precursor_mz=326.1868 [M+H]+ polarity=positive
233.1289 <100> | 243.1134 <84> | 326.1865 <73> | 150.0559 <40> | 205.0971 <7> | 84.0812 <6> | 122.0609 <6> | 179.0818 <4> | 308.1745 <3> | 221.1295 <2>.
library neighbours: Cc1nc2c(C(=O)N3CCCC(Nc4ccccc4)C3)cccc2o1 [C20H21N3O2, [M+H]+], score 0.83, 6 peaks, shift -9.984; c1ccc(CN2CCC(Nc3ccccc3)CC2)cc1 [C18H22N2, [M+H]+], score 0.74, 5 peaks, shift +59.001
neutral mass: 325.1790
candidate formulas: C19H23N3O2 (+1.5 ppm), C16H24FN3O3 (-2.0 ppm), C12H20FN9O (+6.3 ppm); 27 CHNOPSFCl formulas within 10 ppm
formula: C19H23N3O2
smiles: c1ccccc1NC1CCN(C(=O)c2ncccc2OCC)CC1
instrument: Bruker timsTOF Pro 2
collision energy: 20 eV
ccs: 176.4
